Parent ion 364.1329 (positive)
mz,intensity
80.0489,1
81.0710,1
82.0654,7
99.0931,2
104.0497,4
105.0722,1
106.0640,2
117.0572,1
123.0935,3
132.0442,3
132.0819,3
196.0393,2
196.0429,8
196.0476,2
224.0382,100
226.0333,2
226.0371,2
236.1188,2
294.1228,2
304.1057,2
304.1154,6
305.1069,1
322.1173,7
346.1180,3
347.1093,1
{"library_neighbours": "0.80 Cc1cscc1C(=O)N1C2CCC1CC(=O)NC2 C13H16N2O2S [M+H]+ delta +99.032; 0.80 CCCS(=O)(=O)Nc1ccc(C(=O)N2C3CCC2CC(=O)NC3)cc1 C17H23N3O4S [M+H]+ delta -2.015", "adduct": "[M+H]+", "neutral_mass": "363.1253", "formula": "C17H21N3O4S", "precursor_ion": "C17H22N3O4S+", "smiles": "O=S1(=O)CCCN1c1cccc(C(=O)N2C3CCC2CC(=O)NC3)c1", "instrument": "Bruker timsTOF Pro 2", "collision_energy": "40 eV", "ccs": "174.6"}
